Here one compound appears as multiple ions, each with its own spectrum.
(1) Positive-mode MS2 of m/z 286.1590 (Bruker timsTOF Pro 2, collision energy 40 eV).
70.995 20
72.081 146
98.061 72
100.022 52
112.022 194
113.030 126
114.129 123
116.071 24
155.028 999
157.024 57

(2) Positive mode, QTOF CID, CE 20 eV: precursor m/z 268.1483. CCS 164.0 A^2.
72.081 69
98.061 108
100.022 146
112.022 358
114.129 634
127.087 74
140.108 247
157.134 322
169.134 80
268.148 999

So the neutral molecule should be 285.1517 from 286.1590 as [M+H]+, 285.1516 from 268.1483 as [M+H-H2O]+.
1. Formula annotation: C13H23N3O2S
2. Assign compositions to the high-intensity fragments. from the [M+H]+ precursor, 155.028 C6H7N2OS+, 114.129 C7H16N+, 113.030 C5H7NS+, 112.022 C5H6NS+, 72.081 C4H10N+
3. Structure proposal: Cc1ncc(CNC(=O)N(CC(C)(C)O)C(C)C)s1
